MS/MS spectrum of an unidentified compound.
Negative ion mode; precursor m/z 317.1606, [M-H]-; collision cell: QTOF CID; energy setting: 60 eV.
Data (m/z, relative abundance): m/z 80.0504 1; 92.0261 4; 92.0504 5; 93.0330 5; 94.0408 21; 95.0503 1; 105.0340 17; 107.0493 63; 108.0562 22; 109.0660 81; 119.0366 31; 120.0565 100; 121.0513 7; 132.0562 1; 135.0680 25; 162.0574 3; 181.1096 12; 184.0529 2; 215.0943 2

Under [M-H]-, neutral M equals 317.1606 + 1.0073 = 318.1679 Da.
Formula: C16H22N4O3, -4.1 ppm, RDBE 8 (one of 27 candidates at 10 ppm).
How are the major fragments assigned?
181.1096 C8H13N4O-, loss of C8H8O2
135.0680 C6H7N4-, loss of C10H14O3
120.0565 C6H6N3-, loss of C10H15NO3
109.0660 C7H9O-, loss of C9H12N4O2
107.0493 C7H7O-, loss of C9H14N4O2
105.0340 C7H5O-, loss of C9H16N4O2
94.0408 C4H4N3-, loss of C12H17NO3
Here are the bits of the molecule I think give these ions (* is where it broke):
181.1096 *N(C)CC1OCCC1c1ncn[nH]1
109.0660 *c1oc(CC)cc1C
107.0493 *c1oc(CC)cc1C
94.0408 *CC(*)c1ncn[nH]1
Structure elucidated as CCc1cc(C)c(C(=O)N(C)CC2OCCC2c2ncn[nH]2)o1; its formula is C16H22N4O3.
